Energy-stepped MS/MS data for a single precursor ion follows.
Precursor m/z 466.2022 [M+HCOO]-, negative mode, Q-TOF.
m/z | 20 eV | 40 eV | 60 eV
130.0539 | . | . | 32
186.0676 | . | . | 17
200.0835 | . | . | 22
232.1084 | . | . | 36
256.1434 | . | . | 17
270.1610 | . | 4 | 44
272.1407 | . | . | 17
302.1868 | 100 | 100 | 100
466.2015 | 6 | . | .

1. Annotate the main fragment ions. 302.1868 C17H24N3O2-, 272.1407 C15H18N3O2-, 270.1610 C16H20N3O-, 256.1434 C15H18N3O-, 232.1084 C12H14N3O2-, 200.0835 C11H10N3O-, 130.0539 C8H6N2-
2. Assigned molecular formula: C21H31N3O4S
3. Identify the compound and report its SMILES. CCC(CC)N(CCOC)C(=O)c1ccc2c(c1)nc(C)n2C1CCS(=O)(=O)C1
